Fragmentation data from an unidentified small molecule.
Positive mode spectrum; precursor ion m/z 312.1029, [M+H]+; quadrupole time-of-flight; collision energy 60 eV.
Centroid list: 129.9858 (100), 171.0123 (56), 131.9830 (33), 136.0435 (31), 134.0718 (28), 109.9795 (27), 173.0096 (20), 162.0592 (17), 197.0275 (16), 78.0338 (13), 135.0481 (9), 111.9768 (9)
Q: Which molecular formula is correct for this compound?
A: C13H15ClFN5O
Q: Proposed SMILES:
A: n1cc(Cl)cc(F)c1N1CC(OC)CC1c1nc(C)n[nH]1
